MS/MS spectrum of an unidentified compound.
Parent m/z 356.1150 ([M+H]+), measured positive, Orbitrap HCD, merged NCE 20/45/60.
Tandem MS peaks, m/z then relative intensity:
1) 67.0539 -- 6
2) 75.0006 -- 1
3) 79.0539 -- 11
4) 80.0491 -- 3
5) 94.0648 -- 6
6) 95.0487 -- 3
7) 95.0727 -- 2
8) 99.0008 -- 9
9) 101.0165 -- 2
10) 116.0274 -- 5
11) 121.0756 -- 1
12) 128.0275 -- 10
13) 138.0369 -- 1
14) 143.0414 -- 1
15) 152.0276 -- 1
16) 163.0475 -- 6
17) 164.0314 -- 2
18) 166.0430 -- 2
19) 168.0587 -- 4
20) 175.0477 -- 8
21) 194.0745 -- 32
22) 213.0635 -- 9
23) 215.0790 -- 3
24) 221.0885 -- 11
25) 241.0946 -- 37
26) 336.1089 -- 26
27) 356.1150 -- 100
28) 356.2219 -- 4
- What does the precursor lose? FH (hydrogen fluoride) to 336.1089
- Neutral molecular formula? C15H16F3N5S
- Anyone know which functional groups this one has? aniline nitrogen, pyridine, pyrrolidine, trifluoromethyl
- State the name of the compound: 2-[1-(5-methyl-1,3,4-thiadiazol-2-yl)-octahydropyrrolo[2,3-c]pyrrol-5-yl]-5-(trifluoromethyl)pyridine
- Compound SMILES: Cc1nnc(N2CCC3CN(c4ccc(C(F)(F)F)cn4)CC32)s1
